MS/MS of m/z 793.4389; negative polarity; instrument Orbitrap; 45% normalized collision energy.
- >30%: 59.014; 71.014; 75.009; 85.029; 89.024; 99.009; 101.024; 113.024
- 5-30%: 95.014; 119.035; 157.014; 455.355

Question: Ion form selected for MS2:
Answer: [M-H]-
Question: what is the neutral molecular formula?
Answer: C42H66O14
Question: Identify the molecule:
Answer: Zingibroside R1
Question: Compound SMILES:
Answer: CC1(C)CCC2(C(=O)O)CCC3(C)C(=CCC4C5(C)CCC(OC6OC(C(=O)O)C(O)C(O)C6OC6OC(CO)C(O)C(O)C6O)C(C)(C)C5CCC43C)C2C1
Question: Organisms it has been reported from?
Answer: Hedera taurica, Panax japonicus
